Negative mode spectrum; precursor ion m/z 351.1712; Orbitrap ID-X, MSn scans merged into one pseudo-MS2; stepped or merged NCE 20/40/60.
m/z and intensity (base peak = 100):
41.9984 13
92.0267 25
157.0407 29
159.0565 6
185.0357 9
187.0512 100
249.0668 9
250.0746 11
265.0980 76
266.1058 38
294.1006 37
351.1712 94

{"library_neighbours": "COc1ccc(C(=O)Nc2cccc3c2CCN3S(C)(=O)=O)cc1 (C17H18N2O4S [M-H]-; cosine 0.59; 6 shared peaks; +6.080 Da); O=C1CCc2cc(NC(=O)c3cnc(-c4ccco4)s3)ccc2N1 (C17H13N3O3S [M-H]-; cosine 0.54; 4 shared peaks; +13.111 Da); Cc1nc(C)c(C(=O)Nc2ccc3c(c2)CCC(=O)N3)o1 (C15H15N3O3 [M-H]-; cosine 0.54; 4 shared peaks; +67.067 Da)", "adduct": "[M-H]-", "neutral_mass": "352.1787", "candidate_formulas": "C21H24N2O3 (-0.6 ppm), C12H26FN6O3P (-0.9 ppm), C13H26ClFN6O2 (-1.4 ppm), C16H33ClN2S2 (+3.1 ppm), C14H21FN8O2 (+3.8 ppm); 21 CHNOPSFCl formulas within 5 ppm", "formula": "C21H24N2O3", "rdbe": "11", "groups": "amide, lactam, methoxy, benzene ring", "smiles": "COc1cccc(C(=O)Nc2ccc3c(c2)CCC(=O)N3CC(C)C)c1"}
